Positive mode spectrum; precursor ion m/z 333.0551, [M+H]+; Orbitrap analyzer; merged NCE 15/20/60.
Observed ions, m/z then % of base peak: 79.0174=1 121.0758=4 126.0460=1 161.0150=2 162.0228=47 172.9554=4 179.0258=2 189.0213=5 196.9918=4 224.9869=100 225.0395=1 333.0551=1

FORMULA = C17H14Cl2N2O
SMILES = c1(Cl)cc(Cl)cc(-c2ccc(CNCc3ccccn3)o2)c1
